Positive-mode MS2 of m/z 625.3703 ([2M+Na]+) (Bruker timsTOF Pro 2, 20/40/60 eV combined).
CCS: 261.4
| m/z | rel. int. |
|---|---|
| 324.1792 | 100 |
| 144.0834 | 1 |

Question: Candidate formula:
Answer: C16H23N5O
Question: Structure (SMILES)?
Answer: n1nc(C(C)NC(=O)CN(C)C(C)C)cn1-c1ccccc1
Question: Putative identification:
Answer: 2-[methyl(propan-2-yl)amino]-N-[1-(1-phenyl-1H-1,2,3-triazol-4-yl)ethyl]acetamide
